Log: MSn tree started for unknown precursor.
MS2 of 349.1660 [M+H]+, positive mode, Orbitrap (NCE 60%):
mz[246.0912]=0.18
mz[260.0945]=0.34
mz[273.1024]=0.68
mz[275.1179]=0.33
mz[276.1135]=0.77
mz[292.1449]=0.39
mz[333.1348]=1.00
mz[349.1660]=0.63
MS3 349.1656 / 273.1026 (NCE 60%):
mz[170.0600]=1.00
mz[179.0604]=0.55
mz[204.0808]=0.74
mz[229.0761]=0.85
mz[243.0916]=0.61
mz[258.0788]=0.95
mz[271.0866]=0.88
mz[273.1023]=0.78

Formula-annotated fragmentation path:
C20H21N4O2+, minus C2H8N2O gives C18H13N2O+
Chemical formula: C20H20N4O2
So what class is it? Bipyridines and oligopyridines
Which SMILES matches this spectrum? c1cc(O)ccc1-c1c(N)ncc(-c2ccc(C(=O)NC)nc2)c1CC
